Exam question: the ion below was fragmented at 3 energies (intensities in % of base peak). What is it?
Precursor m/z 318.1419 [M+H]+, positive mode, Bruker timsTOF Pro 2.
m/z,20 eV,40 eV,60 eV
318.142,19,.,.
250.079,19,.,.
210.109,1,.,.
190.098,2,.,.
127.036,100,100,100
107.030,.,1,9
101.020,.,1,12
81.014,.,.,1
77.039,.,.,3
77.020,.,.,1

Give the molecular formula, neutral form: C17H17F2N3O
Identify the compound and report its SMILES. C(=O)(c1cnccn1)N(Cc1c(F)cccc1F)C1CCCC1
